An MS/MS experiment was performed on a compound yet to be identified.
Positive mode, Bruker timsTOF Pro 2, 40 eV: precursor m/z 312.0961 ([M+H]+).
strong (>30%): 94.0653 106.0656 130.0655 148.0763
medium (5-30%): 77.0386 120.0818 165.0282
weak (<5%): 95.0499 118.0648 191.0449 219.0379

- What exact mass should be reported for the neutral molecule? 311.0882
- Assign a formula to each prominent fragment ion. 130.0655 C9H8N+; 106.0656 C7H8N+; 94.0653 C6H8N+
- Diagnostic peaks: 77.0386 = phenyl
- Formula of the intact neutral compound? C14H12F3N3O2
- Annotated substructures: amide; benzene ring; trifluoromethyl
- SMILES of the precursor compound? O=C(CCn1nc(C(F)(F)F)ccc1=O)Nc1ccccc1
